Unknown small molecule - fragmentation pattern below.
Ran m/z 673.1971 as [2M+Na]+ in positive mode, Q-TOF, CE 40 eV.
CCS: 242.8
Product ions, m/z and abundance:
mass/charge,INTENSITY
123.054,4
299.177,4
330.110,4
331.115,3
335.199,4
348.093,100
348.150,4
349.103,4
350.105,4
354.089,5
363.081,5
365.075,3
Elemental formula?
C15H14F3N3O2
Identify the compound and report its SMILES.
Cc1ccc(=O)n(CC(=O)N(CC(F)(F)F)c2ccccc2)n1
